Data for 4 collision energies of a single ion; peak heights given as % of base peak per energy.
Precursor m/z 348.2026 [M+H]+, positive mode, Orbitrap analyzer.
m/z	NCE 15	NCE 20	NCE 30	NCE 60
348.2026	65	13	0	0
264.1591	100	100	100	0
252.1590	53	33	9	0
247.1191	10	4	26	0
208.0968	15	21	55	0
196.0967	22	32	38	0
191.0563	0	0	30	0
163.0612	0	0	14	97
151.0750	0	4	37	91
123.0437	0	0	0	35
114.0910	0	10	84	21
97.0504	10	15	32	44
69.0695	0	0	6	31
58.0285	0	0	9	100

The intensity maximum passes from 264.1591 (C15H22NO3+) at low energy to 58.0285 (C2H4NO+) at high energy.
Which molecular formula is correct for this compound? C17H25N5O3. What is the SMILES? c1(NCc2ccc(OCC(=O)NC(C)(C)C)c(OCC)c2)ncn[nH]1.
